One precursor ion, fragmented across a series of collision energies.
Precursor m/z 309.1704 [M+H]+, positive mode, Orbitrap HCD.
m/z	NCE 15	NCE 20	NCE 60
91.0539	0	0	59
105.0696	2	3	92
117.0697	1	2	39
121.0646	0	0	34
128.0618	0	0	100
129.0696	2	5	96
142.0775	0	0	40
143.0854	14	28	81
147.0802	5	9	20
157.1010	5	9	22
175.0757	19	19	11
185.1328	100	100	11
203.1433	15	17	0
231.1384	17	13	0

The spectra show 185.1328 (C14H17+) as the strongest signal at low energy, with 128.0618 (C10H8+) taking its place at high energy.
{"fragments": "231.1384 C15H19O2+, 203.1433 C14H19O+, 185.1328 C14H17+, 175.0757 C11H11O2+, 157.1010 C12H13+, 147.0802 C10H11O+, 143.0854 C11H11+, 142.0775 C11H10+", "formula": "C17H24O5", "smiles": "C=C1C(=O)OC2CC(C)=C(C(C)CCCOC(C)=O)C(O)C12", "name": "Inulicin"}
